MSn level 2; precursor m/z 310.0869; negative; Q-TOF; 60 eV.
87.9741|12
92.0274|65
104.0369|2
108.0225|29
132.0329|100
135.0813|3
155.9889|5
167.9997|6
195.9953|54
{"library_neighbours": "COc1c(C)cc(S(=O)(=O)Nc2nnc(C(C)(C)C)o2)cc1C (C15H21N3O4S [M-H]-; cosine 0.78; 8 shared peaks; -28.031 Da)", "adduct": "[M-H]-", "formula": "C13H17N3O4S", "fragments": "155.9889 C4H2N3O2S-", "groups": "sulfonamide, benzene ring", "name": "N-(5-ethyl-1,3,4-oxadiazol-2-yl)-4-(propan-2-yloxy)benzene-1-sulfonamide", "smiles": "CCc1nnc(NS(=O)(=O)c2ccc(OC(C)C)cc2)o1"}
